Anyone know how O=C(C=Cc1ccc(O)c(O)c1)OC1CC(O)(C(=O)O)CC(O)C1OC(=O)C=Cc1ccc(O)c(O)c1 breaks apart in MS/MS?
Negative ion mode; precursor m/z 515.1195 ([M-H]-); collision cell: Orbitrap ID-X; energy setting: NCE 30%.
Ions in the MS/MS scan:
[135.0454, 8]
[155.0348, 4]
[173.0454, 100]
[179.0349, 72]
[191.0559, 18]
[353.0854, 65]
